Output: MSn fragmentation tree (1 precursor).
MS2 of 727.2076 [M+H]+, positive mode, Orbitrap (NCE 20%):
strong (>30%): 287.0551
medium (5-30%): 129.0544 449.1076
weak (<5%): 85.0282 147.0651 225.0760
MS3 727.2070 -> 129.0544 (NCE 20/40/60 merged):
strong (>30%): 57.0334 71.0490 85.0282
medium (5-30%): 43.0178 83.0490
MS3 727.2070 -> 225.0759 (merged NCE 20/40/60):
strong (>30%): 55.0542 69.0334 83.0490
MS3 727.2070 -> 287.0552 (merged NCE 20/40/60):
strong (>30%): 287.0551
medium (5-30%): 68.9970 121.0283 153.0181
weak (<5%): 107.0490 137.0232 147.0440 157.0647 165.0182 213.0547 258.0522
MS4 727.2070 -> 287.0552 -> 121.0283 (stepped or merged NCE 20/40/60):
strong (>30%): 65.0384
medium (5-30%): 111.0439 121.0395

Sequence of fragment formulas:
C32H39O19+ -(C26H30O16)-> C6H9O3+
C32H39O19+ -(C21H26O14)-> C11H13O5+
C32H39O19+ -(C17H28O13)-> C15H11O6+ -(C8H6O4)-> C7H5O2+
Formula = C32H38O19
Class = Flavonoids
Name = Camelliaside B
Smiles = CC1OC(OCC2OC(Oc3c(-c4ccc(O)cc4)oc4cc(O)cc(O)c4c3=O)C(OC3OCC(O)C(O)C3O)C(O)C2O)C(O)C(O)C1O
Reported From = Vicia faba, Phaseolus vulgaris, Camellia sinensis
